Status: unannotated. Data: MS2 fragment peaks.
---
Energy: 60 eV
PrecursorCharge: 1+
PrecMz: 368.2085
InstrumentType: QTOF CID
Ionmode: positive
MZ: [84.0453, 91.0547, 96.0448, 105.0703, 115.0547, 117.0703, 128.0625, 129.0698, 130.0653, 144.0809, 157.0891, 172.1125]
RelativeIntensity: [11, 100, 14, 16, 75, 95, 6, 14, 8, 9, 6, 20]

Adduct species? [M+H]+
Neutral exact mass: 367.2008
Which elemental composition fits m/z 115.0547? C9H7+
Key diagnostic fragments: 91.0547 = benzyl/tropylium
Elemental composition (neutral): C20H25N5O2
Annotation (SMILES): CC(C)(C)n1cc(C(=O)NC2CC(=O)N(C3CC3c3ccccc3)C2)nn1
